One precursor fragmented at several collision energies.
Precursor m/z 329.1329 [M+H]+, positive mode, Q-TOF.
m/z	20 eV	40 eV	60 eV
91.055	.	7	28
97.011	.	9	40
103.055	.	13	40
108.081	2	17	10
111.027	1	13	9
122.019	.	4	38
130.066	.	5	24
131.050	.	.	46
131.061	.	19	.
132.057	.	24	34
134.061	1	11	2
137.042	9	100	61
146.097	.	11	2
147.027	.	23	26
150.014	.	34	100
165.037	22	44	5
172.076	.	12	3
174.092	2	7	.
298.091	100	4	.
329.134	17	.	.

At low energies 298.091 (C17H16NO2S+) dominates the spectrum; 150.014 (C8H6OS+) does so at high energies.
Peak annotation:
298.091 C17H16NO2S+, 172.076 C11H10NO+, 165.037 C9H9OS+, 150.014 C8H6OS+, 147.027 C9H7S+, 146.097 C10H12N+, 137.042 C8H9S+, 134.061 C8H8NO+
Chemical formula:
C18H20N2O2S
SMILES:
O=C(NC)c1cccc(NC(=O)C2CC2c2ccc(C)s2)c1C
